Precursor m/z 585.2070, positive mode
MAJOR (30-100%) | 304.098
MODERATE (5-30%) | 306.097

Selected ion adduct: [2M+Na]+
What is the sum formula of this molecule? C14H19NO3S
Which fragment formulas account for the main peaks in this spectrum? 304.098 C14H19NNaO3S+
What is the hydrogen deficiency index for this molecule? 6
Instrument: Bruker timsTOF Pro 2
Collision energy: 40 eV
CCS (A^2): 237.9
